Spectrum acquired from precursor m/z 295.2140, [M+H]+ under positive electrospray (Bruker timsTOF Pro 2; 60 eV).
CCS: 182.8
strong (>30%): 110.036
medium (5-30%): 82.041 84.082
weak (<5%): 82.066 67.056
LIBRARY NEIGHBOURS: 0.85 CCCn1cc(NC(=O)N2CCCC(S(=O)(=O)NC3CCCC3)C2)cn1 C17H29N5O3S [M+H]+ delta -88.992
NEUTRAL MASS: 294.2056
CANDIDATE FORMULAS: C15H26N4O2 (+3.9 ppm), C12H30N4O2S (-7.6 ppm), C14H30O6 (+8.4 ppm); 11 CHNOPSFCl formulas within 10 ppm
FORMULA: C15H26N4O2
FRAGMENTS: 110.036 C4H4N3O+, 84.082 C5H10N+, 82.066 C5H8N+, 82.041 C3H4N3+
NAME: 3-(ethoxymethyl)-N-[1-(2-methylpropyl)-1H-pyrazol-4-yl]pyrrolidine-1-carboxamide
SMILES: CCOCC1CCN(C(=O)Nc2cnn(CC(C)C)c2)C1
